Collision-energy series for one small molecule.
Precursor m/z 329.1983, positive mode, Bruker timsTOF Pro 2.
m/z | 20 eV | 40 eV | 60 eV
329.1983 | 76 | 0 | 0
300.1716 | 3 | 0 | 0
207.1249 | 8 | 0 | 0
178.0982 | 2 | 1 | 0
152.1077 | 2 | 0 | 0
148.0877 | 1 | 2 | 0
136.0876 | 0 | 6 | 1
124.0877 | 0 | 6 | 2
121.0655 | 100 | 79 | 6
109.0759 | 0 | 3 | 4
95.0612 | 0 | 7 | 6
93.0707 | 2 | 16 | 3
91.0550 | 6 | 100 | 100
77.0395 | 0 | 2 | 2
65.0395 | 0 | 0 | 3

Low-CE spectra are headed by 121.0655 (C8H9O+); high-CE spectra are headed by 91.0550 (C7H7+).
Which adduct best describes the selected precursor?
[M+H]+
Base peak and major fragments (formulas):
121.0655 C8H9O+, 93.0707 C7H9+, 91.0550 C7H7+
Determine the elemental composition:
C18H24N4O2
Structure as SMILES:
O(C)c1ccccc1CN(C)C(=O)C1CNCC1c1cnn(C)c1
